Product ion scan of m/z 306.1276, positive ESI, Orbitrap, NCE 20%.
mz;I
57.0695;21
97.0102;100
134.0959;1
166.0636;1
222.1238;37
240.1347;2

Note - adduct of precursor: [M+H]+
What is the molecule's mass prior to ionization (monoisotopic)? 305.1198
So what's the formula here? C15H19N3O2S
Key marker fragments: 57.0695 = butyl cation
Substructures: lactam, thiophene
Which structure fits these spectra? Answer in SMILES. CC(C)(C)c1noc(C2CC(=O)N(Cc3cccs3)C2)n1
